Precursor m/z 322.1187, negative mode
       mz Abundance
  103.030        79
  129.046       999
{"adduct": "[M-H]-", "formula": "C16H16F3N3O", "fragments": "129.046 C8H5N2-", "groups": "amide, pyridine, trifluoromethyl", "smiles": "O=C(NC1CCC(C(F)(F)F)CC1)c1cnc2cnccc2c1", "name": "N-[4-(trifluoromethyl)cyclohexyl]-1,7-naphthyridine-3-carboxamide", "instrument": "Bruker timsTOF Pro 2", "collision_energy": "60 eV", "ccs": "173.4"}
